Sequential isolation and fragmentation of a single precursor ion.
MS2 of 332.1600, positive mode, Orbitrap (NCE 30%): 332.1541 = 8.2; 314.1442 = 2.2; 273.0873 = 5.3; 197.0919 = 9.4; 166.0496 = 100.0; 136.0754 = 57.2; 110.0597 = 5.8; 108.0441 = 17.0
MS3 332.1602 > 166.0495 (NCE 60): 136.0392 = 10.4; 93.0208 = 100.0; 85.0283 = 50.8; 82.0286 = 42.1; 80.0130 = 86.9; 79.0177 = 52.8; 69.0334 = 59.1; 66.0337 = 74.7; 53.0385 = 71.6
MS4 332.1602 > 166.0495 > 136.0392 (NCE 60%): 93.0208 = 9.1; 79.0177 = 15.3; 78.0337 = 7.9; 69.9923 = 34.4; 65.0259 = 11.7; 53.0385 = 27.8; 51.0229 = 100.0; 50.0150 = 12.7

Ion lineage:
C17H22N3O4+ -(C9H14N2O)-> C8H8NO3+ -(CH2O)-> C7H6NO2+
ADDUCT: [M+H]+
FORMULA: C17H21N3O4
SMILES: CCOc1ncccc1CN(C)C(=O)c1ccc(OC)nc1OC
